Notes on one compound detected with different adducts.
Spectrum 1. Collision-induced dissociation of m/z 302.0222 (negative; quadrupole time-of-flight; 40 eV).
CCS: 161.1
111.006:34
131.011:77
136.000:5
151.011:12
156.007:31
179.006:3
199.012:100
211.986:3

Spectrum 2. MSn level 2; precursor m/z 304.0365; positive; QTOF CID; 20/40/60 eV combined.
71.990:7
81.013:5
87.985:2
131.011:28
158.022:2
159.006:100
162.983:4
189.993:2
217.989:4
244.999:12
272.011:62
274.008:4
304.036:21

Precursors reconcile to 303.0295 from 302.0222 as [M-H]-, 303.0292 from 304.0365 as [M+H]+.
What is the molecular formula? C11H8F3N3O2S. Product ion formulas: from the [M+H]+ precursor, 272.011 C10H5F3N3OS+; 159.006 C7H2F3O+; 131.011 C6H2F3+. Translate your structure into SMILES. COCc1nsc(NC(=O)c2cc(F)c(F)cc2F)n1. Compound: 2,4,5-trifluoro-N-[3-(methoxymethyl)-1,2,4-thiadiazol-5-yl]benzamide.
